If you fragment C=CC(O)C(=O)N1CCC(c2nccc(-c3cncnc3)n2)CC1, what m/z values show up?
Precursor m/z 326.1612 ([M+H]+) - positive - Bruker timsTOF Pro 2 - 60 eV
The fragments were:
105.0449=24.5
122.0967=32.1
143.0603=31.4
144.0598=21.8
159.0686=33.1
168.0562=23.4
169.0640=58.6
170.0709=34.6
183.0773=24.3
185.0817=26.9
195.0669=23.4
196.0750=67.9
197.0816=66.4
209.0831=100.0
211.0977=27.6
223.0982=23.5
CCS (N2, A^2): 179.2
